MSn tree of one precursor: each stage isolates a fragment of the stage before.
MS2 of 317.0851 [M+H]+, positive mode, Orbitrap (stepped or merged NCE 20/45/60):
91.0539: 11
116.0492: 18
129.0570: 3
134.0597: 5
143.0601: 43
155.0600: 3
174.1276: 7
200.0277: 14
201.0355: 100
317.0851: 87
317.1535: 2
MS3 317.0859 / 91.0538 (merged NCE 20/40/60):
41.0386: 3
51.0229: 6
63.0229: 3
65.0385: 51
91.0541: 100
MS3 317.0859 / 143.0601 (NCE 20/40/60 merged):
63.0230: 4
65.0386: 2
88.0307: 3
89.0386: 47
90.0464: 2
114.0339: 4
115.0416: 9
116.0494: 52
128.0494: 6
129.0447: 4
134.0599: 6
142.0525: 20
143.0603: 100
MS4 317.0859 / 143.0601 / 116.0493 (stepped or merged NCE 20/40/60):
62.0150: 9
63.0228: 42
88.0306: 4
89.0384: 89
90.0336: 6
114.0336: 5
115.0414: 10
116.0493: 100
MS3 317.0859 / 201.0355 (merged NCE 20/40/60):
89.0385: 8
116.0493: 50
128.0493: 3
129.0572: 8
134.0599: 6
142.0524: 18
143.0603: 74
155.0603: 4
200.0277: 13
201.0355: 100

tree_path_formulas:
C18H13N4S+, minus C11H6N4S gives C7H7+
C18H13N4S+, minus C8H6N gives C10H7N3S+
Formula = C18H12N4S
Smiles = c1cc2ccccc2n2c(SCc3ccccc3C#N)nnc12
